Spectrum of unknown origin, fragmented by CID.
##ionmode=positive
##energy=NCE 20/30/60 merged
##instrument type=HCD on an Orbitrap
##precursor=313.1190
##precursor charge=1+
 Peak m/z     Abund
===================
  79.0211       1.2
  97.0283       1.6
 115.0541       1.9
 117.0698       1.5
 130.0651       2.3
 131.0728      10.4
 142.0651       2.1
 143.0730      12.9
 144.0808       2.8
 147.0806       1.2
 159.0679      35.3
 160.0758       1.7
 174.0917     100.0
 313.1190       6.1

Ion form [M+H]+; neutral M computed as 313.1190 - 1.0073 = 312.1117.
Formula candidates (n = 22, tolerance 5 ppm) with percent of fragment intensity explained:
C14H17FN2O5 -1.4 ppm, 99%
C8H18FN6O4P +1.9 ppm, 99%
C17H16N2O4 +2.3 ppm, 99%
C15H18F2N2OS +3.0 ppm, 99%
Parsimony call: C17H16N2O4 (+2.3 ppm, RDBE 11) beats C14H17FN2O5, which covers the fragments equally but needs more heteroatom kinds.
Proposed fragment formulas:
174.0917 C11H12NO+, loss of C6H5NO3
159.0679 C10H9NO+, loss of C7H8NO3
143.0730 C10H9N+, loss of C7H8NO4
131.0728 C9H9N+, loss of C8H8NO4
Confirmed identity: Piromelatine, C17H16N2O4, c1(C(=O)NCCc2c[nH]c3ccc(OC)cc23)cc(=O)cco1
Molecule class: Indoles and derivatives / Indoles
